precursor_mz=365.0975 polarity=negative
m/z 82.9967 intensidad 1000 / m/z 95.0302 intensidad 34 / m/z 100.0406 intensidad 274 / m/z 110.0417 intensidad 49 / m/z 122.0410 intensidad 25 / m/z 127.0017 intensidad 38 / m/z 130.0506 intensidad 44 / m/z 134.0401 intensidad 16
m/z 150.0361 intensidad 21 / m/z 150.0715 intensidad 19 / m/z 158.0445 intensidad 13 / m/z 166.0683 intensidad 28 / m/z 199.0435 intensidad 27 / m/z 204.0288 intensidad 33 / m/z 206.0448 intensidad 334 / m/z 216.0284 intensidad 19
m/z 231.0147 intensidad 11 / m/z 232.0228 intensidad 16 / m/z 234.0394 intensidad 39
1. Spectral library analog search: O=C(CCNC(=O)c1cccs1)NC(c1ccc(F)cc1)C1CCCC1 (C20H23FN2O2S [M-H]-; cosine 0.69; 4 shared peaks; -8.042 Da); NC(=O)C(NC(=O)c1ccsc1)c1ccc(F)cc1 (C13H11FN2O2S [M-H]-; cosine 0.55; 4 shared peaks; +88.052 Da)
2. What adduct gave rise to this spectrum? [M-H]-
3. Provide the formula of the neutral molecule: C17H19FN2O4S
4. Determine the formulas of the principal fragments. 206.0448 C11H9FNS-, 100.0406 C4H6NO2-, 82.9967 C4H3S-
5. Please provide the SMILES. CC(CO)(CO)NC(=O)C(=O)N(Cc1cccs1)c1ccc(F)cc1
6. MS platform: Bruker timsTOF Pro 2
7. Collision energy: 40 eV
8. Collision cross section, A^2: 183.5
